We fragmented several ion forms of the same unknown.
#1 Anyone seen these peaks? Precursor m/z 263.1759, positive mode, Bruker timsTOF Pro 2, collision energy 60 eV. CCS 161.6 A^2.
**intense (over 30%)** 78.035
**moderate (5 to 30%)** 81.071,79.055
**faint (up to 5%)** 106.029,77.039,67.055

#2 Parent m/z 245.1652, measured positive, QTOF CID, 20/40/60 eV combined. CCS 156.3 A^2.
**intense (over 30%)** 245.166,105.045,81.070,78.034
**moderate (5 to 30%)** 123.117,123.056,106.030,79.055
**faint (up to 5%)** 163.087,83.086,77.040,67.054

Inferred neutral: 262.1686 from 263.1759 as [M+H]+, 262.1685 from 245.1652 as [M+H-H2O]+
FORMULA: C15H22N2O2
FRAGMENTS: from the [M+H-H2O]+ precursor, 123.117 C9H15+, 105.045 C6H5N2+, 81.070 C6H9+, 79.055 C6H7+, 78.034 C5H4N+
SMILES: O=C(NC(C)(CO)C1CCCCC1)c1ccccn1
